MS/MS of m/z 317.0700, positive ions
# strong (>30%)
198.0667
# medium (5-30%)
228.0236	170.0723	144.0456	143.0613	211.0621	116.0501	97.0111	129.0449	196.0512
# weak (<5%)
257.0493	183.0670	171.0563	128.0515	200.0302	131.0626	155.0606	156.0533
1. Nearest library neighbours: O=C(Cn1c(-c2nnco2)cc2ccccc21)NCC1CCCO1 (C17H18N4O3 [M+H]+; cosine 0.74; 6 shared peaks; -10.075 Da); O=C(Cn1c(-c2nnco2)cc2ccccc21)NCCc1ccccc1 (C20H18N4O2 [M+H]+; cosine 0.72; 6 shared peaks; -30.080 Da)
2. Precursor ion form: [M+H]+
3. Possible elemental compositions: C10H17FO8S (-0.3 ppm), C14H12N4O3S (-0.9 ppm), C11H10F2N4O5 (+2.5 ppm), C9H7F3N8O2 (-5.3 ppm), C21H13ClO (-8.8 ppm); 74 CHNOPSFCl formulas within 10 ppm
4. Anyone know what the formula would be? C14H12N4O3S
5. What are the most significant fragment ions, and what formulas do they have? 228.0236 C11H6N3OS+; 211.0621 C11H7N4O+; 196.0512 C11H6N3O+
6. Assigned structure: COC(=O)CSc1nc2c(cnn2-c2ccccc2)c(=O)[nH]1
7. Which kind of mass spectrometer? Bruker timsTOF Pro 2
8. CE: 40 eV
9. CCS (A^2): 164.3
